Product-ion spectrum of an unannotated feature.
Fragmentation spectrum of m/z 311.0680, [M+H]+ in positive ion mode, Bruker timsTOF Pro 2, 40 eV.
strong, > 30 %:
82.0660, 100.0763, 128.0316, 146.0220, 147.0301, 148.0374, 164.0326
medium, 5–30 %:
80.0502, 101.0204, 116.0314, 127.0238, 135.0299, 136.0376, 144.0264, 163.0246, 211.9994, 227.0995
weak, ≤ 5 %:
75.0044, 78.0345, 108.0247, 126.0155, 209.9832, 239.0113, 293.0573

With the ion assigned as [M+H]+, the free molecule has mass 311.0680 - 1.0073 = 310.0607.
Accurate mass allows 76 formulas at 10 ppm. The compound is C11H13F3N2O3S (+2.7 ppm, 5 rings plus double bonds).
Subformula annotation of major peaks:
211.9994 C6H5F3NO2S+, loss of C5H9NO
148.0374 C6H5F3N+, loss of C5H9NO3S
146.0220 C6H3F3N+, loss of C5H11NO3S
100.0763 C5H10NO+, loss of C6H4F3NO2S
82.0660 C5H8N+, loss of C6H6F3NO3S
Fragment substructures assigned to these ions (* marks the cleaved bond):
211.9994 *S(=O)(=O)c1ccc(C(F)(F)F)nc1
148.0374 *c1ccc(C(F)(F)F)nc1
146.0220 *c1ccc(C(F)(F)F)nc1
100.0763 *N1CCCC(O)C1
Here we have 1-{[6-(trifluoromethyl)pyridin-3-yl]sulfonyl}piperidin-3-ol, C11H13F3N2O3S, whose SMILES is O=S(=O)(c1ccc(C(F)(F)F)nc1)N1CCCC(O)C1.
